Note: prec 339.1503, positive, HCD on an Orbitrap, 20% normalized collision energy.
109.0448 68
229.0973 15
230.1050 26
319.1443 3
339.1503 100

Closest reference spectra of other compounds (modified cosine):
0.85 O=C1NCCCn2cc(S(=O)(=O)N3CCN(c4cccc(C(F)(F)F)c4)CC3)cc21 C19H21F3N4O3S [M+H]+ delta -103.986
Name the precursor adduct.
[M+H]+
Candidate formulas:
C20H19FN2O2 (-0.1 ppm), C21H23O2P (-1.6 ppm), C15H20ClFN6 (+2.4 ppm); 28 CHNOPSFCl formulas within 5 ppm
Formula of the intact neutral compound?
C20H19FN2O2
State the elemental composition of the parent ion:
C20H20FN2O2+
Assign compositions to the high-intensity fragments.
319.1443 C20H19N2O2+; 230.1050 C13H14N2O2+; 229.0973 C13H13N2O2+; 109.0448 C7H6F+
Give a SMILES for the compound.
Fc1ccc(COc2cccc3ccc(N4CCOCC4)nc23)cc1
